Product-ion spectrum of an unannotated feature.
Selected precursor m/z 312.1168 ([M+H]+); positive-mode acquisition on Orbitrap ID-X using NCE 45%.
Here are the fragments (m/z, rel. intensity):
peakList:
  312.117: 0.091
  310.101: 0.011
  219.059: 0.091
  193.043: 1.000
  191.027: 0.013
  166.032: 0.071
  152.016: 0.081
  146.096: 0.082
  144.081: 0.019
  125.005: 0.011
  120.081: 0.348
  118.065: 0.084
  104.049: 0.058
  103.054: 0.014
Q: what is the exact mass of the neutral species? 311.1092
Neutral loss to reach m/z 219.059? C6H7N
MolecularFormula: C17H17N3OS
Proposed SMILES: Oc1ccc2nc(N3CCN(c4ccccc4)CC3)sc2c1
